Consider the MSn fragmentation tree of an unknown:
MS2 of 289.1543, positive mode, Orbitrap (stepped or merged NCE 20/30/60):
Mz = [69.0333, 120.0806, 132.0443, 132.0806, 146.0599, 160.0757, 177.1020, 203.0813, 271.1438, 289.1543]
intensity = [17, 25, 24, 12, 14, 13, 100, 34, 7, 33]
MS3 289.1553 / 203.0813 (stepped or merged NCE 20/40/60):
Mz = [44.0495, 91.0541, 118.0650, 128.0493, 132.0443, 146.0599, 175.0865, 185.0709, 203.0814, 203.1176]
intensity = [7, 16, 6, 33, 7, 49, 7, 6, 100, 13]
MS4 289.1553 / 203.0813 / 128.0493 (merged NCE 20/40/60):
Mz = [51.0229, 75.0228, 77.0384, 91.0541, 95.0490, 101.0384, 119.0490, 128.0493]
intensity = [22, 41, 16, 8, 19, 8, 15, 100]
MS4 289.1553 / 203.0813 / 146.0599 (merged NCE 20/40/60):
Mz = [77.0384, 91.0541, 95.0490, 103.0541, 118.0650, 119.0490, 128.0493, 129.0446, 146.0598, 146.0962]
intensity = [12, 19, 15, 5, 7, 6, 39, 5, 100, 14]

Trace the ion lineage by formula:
C16H21N2O3+, minus C5H10O gives C11H11N2O2+, minus C2H5NO2 gives C9H6N+
C16H21N2O3+, minus C5H10O gives C11H11N2O2+, minus C2H3NO gives C9H8NO+
Q: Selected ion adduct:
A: [M+H]+
Q: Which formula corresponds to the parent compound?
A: C16H20N2O3
Q: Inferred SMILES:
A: CC1OCCC1C(=O)Nc1ccc2c(c1)C(=O)N(C)CC2
